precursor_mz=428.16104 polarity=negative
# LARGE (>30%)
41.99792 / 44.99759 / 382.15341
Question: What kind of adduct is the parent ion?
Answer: [M+HCOO]-
Question: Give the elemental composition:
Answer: C24H21N3O2
Question: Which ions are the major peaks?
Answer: 41.99792 CNO-
Question: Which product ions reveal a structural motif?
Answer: 41.99792 = cyanate
Question: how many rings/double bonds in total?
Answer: 16
Question: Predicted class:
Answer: Organoheterocyclic compounds > Indoles and derivatives > Indoles
Question: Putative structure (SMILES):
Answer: O=C(NCCc1c[nH]c2ccccc12)c1cc2occc2n1Cc1ccccc1
Question: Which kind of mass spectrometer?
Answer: Orbitrap ID-X
Question: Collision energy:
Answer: stepped or merged NCE 15/20/60
